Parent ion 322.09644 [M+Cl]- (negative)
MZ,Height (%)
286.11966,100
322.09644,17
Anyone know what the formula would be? C15H17N3O3
Which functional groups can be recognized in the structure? amide, alcohol, benzene ring, indole, piperidine
SMILES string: NC(=O)C1(O)CCN(C(=O)c2cccc3cc[nH]c23)CC1
Exam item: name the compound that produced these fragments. 4-hydroxy-1-(1H-indole-7-carbonyl)piperidine-4-carboxamide
MS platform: Orbitrap ID-X
CE: NCE 20
